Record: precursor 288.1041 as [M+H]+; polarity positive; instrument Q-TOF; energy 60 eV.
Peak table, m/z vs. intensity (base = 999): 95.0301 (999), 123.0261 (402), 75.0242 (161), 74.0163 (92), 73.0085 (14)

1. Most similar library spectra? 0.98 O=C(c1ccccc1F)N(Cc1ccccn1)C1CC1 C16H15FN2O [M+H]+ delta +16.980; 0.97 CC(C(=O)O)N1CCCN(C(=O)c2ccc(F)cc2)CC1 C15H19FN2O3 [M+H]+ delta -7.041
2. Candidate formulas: C11H18ClN5S (-1.1 ppm), C16H14FNO3 (+3.7 ppm), C14H16F3NS (+4.4 ppm), C10H23Cl2N3S (-7.5 ppm), C7H18ClN5O5 (-9.8 ppm); 34 CHNOPSFCl formulas within 10 ppm
3. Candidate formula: C16H14FNO3
4. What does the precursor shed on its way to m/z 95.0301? C10H11NO3
5. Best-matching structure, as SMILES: O=C(Nc1ccc2c(c1)OCCCO2)c1ccc(F)cc1
